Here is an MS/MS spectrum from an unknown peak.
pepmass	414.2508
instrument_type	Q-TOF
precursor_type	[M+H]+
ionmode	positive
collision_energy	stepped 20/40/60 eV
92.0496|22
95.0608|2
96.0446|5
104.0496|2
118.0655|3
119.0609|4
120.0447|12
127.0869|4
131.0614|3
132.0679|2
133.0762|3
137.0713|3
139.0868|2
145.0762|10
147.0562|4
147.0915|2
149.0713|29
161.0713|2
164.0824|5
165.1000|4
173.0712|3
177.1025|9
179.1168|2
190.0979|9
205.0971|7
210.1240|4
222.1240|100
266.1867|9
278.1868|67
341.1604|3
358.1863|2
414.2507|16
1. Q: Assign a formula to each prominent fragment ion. 278.1868 C15H24N3O2+; 222.1240 C11H16N3O2+; 149.0713 C8H9N2O+; 120.0447 C7H6NO+; 92.0496 C6H6N+
2. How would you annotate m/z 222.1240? C11H16N3O2+
3. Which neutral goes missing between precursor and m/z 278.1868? C7H8N2O
4. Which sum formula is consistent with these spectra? C22H31N5O3
5. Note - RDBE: 10
6. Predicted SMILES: COCCn1cc(C2C(CNC(=O)c3cccc(C)n3)CC(=O)N2C(C)(C)C)cn1
